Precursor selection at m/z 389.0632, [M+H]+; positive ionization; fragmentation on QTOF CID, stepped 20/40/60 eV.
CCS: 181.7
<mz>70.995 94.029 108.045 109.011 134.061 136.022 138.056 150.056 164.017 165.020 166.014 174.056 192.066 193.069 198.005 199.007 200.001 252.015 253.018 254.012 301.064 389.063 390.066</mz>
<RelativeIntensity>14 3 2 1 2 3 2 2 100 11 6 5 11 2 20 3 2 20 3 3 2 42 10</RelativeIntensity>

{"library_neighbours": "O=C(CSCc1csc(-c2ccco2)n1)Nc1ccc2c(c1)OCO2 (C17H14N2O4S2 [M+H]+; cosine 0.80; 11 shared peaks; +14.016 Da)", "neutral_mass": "388.0551", "formula": "C18H16N2O4S2", "precursor_ion": "C18H17N2O4S2+", "smiles": "O=C(CCSCc1csc(-c2ccco2)n1)Nc1ccc2c(c1)OCO2", "name": "N-(1,3-dioxaindan-5-yl)-3-({[2-(furan-2-yl)-1,3-thiazol-4-yl]methyl}sulfanyl)propanamide"}
